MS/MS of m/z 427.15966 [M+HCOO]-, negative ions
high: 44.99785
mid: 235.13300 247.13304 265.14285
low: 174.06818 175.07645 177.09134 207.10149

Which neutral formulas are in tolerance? C12H23FN6O7 (+0.6 ppm), C23H26O3S (+3.1 ppm), C19H26O8 (-3.4 ppm), C16H26F3N2O3P (-4.9 ppm); 46 CHNOPSFCl formulas within 5 ppm. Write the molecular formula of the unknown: C19H26O8. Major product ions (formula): 265.14285 C15H21O4-; 247.13304 C15H19O3-; 235.13300 C14H19O3-; 207.10149 C12H15O3-; 177.09134 C11H13O2-; 44.99785 CHO2-. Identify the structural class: Lipids and lipid-like molecules > Prenol lipids > Sesquiterpenoids. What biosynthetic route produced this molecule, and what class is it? Terpenoids / Sesquiterpenoids / Trichothecane sesquiterpenoids. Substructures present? ester, alcohol, epoxide. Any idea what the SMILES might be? CC12C(O)C(O)C(OC3C=C(C)C(OC(C)=O)CC31COC(C)=O)C21CO1. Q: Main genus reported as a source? Magnolia. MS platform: Orbitrap ID-X. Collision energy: 60% (normalized).
